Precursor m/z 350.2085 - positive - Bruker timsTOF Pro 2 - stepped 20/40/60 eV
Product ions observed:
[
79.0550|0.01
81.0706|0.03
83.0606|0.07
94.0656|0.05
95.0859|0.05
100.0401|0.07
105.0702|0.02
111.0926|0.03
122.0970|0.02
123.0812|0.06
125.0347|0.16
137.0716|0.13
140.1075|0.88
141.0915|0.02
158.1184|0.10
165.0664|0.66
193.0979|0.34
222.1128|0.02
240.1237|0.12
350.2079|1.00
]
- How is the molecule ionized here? [M+H]+
- Molecule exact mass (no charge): 349.2002
- Annotate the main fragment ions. 193.0979 C10H13N2O2+; 165.0664 C8H9N2O2+; 140.1075 C8H14NO+
- The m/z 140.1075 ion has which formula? C8H14NO+
- Anyone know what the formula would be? C18H27N3O4
- Any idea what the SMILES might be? O=C(O)CCC1CCCCN1C(=O)CCc1nc(C2CCCC2)no1
